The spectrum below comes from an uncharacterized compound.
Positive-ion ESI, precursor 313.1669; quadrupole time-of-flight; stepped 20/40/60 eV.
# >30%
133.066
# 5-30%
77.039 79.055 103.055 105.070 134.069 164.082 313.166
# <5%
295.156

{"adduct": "[M+H]+", "neutral_mass": "312.1586", "precursor_ion": "C17H21N4O2+", "diagnostic_ions": "77.039 = phenyl", "formula": "C17H20N4O2", "rdbe": "10", "smiles": "CCc1ccc(C(=O)NC2CCN(c3cnn(C)c3)C2=O)cc1"}
